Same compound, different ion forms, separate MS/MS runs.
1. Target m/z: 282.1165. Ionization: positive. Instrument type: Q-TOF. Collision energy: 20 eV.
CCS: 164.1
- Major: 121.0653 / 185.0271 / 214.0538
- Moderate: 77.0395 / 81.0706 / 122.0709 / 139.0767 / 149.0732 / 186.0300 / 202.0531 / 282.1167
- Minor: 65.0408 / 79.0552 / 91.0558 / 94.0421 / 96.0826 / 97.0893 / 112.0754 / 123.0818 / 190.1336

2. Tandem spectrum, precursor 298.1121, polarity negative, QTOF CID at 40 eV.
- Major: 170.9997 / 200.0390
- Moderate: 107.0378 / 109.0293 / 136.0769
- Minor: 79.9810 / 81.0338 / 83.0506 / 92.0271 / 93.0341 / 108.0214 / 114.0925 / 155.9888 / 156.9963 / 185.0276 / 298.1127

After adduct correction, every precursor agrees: 299.1198 from 282.1165 as [M+H-H2O]+, 299.1194 from 298.1121 as [M-H]-.
FORMULA: C14H21NO4S
FRAGMENTS: from the [M-H]- precursor, 200.0390 C8H10NO3S-; 185.0276 C8H9O3S-; 170.9997 C6H5NO3S-; 156.9963 C6H5O3S-
SMILES: CCOc1cccc(S(=O)(=O)NCC2CCCC2O)c1
